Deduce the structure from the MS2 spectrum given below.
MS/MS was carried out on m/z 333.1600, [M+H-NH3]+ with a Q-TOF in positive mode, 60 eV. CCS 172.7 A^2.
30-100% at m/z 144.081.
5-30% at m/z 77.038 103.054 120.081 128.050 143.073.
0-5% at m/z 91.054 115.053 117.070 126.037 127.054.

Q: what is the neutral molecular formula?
C21H23N3O2
Library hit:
2-[3-(1-methyl-1H-indol-3-yl)propanamido]-2-phenylpropanamide
Molecular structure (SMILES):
Cn1cc(CCC(=O)NC(C)(C(N)=O)c2ccccc2)c2ccccc21
